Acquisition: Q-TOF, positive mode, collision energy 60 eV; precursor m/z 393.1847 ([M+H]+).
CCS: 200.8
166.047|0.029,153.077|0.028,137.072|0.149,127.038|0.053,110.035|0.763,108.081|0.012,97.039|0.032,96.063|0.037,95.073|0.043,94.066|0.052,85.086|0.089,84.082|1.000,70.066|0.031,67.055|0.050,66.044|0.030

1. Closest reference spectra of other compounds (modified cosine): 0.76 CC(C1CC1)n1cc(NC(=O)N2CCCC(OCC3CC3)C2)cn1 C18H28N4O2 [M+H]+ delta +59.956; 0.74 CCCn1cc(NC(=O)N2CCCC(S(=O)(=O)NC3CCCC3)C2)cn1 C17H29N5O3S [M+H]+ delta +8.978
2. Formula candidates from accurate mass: C12H30ClFN6O3S (+0.4 ppm), C18H22F2N6O2 (+0.5 ppm), C20H28N2O4S (+1.1 ppm), C16H29F4O4P (+8.8 ppm); 104 CHNOPSFCl formulas within 10 ppm
3. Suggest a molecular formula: C18H22F2N6O2
4. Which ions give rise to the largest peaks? 110.035 C4H4N3O+, 84.082 C5H10N+, 67.055 C5H7+
5. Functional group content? amide, secondary amine, benzene ring, piperidine, aryl fluoride
6. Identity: N-(3,5-difluorophenyl)-2-{N-methyl-1-[5-methyl-1-(piperidin-4-yl)-1H-1,2,3-triazol-4-yl]formamido}acetamide
7. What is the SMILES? Cc1c(C(=O)N(C)CC(=O)Nc2cc(F)cc(F)c2)nnn1C1CCNCC1
